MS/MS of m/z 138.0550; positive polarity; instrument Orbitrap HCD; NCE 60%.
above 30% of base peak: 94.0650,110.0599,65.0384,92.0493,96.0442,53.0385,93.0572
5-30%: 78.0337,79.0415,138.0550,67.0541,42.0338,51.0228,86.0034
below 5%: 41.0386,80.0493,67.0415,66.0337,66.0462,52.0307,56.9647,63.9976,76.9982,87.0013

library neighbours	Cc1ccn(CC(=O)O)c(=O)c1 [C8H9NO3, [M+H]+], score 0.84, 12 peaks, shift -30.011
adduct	[M]+
formula	C7H8NO2+
fragments	110.0599 C6H8NO+, 96.0442 C5H6NO+, 94.0650 C6H8N+, 93.0572 C6H7N+, 92.0493 C6H6N+
np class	Alkaloids; Nicotinic acid alkaloids; Pyridine alkaloids
name	Trigonelline
smiles	C[n+]1cccc(C(=O)O)c1
reported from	Coffea arabica, Schumanniophyton magnificum and 35 more
